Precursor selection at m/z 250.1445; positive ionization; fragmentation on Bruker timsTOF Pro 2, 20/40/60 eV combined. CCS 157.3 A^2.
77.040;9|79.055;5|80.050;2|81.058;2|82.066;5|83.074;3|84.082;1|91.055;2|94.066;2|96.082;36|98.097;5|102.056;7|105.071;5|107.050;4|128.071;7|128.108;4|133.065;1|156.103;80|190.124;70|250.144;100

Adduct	[M+H]+
Formula	C14H19NO3
Diagnostic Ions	77.040 = phenyl
Smiles	O(CC1CCCN1CC(=O)OC)c1ccccc1
